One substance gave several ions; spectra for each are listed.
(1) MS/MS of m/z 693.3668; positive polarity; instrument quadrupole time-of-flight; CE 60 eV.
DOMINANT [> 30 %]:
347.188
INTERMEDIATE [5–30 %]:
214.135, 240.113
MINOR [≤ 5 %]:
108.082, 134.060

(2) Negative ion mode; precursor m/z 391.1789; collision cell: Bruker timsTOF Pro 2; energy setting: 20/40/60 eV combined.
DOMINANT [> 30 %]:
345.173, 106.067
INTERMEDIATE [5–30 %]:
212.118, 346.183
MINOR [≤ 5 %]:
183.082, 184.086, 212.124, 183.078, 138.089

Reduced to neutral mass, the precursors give 346.1798 from 693.3668 as [2M+H]+; 346.1807 from 391.1789 as [M+HCOO]-.
Question: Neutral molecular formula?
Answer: C21H22N4O
Question: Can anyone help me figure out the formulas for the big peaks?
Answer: from the [M+HCOO]- precursor, 346.183 C21H22N4O-, 345.173 C21H21N4O-, 212.118 C13H14N3-, 106.067 C7H8N-
Question: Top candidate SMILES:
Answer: O=C(Nc1cccc(-c2cn3c(n2)CCCC3)c1)c1cc[nH]c1C1CC1
